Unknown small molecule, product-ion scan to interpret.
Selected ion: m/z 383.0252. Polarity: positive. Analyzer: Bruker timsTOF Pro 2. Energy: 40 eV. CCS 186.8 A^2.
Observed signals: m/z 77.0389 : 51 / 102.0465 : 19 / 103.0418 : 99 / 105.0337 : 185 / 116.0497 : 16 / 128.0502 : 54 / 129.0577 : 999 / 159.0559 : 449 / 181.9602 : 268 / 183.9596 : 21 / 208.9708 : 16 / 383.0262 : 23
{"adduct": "[M+H]+", "formula": "C16H11BrN6O", "smiles": "Brc1ccc(-c2nnn(Cc3noc(-c4ccccc4)n3)n2)cc1", "name": "5-(4-bromophenyl)-2-[(5-phenyl-1,2,4-oxadiazol-3-yl)methyl]-2H-1,2,3,4-tetrazole"}
